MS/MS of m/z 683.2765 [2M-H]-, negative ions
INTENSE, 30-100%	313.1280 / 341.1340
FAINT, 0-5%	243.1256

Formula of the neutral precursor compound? C14H17F3N6O. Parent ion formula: C28H33F6N12O2-. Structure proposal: CC1CN(C(=O)c2ccc3[nH]nnc3n2)CC(C)N1CC(F)(F)F. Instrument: Bruker timsTOF Pro 2. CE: 60 eV. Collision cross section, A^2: 226.6.
